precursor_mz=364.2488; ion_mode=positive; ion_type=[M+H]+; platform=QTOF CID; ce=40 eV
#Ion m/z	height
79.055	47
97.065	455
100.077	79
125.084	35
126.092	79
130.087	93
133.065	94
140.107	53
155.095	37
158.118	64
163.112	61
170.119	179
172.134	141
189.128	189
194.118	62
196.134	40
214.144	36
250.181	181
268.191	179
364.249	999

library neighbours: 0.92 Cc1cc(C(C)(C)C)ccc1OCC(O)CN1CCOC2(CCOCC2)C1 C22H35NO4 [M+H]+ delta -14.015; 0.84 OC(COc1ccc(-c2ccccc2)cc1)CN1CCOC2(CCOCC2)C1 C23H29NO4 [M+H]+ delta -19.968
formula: C21H33NO4
precursor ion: C21H34NO4+
fragments: 268.191 C15H26NO3+; 250.181 C15H24NO2+; 189.128 C13H17O+; 172.134 C9H18NO2+; 170.119 C9H16NO2+; 133.065 C9H9O+; 130.087 C6H12NO2+; 97.065 C6H9O+
rdbe: 6
smiles: CC(C)(C)c1ccc(OCC(O)CN2CCOC3(CCOCC3)C2)cc1
